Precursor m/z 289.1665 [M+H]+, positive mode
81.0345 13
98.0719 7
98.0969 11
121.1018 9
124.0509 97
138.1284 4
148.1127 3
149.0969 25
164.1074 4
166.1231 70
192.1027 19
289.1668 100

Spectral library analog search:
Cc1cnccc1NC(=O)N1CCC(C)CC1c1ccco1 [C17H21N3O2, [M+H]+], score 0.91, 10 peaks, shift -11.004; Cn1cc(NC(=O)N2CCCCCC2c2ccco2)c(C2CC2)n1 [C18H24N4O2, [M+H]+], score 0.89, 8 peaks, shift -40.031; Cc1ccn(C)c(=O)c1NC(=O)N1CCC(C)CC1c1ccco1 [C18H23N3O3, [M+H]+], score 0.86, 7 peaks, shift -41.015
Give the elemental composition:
C15H20N4O2
Label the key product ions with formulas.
192.1027 C11H14NO2+, 166.1231 C10H16NO+, 149.0969 C10H13O+, 124.0509 C5H6N3O+, 81.0345 C5H5O+
What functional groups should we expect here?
urea; furan; pyrazole
SMILES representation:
Cn1nccc1NC(=O)N1CCCCCC1c1ccco1
MS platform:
Bruker timsTOF Pro 2
CE:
20 eV
Collision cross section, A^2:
166.7
